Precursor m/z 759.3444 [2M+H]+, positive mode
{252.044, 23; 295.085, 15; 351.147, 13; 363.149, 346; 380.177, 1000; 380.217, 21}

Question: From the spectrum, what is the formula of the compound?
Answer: C17H25N5O3S
Question: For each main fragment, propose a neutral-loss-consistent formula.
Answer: 363.149 C17H23N4O3S+
Question: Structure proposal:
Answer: c1cc(OCc2ncnn2C)ccc1S(=O)(=O)N1CCCC(C)C1CN
Question: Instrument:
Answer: Bruker timsTOF Pro 2
Question: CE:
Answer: 40 eV
Question: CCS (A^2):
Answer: 287.7
